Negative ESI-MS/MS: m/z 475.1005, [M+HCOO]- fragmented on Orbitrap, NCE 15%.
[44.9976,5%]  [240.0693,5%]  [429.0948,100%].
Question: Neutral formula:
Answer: C21H22N2O4S2
Question: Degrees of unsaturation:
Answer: 12
Question: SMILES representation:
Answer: O=C(NCCc1ccc(S(=O)(=O)N2CCOCC2)cc1)c1cc2ccccc2s1
Question: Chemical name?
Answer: N-{2-[4-(morpholin-4-ylsulfonyl)phenyl]ethyl}-1-benzothiophene-2-carboxamide
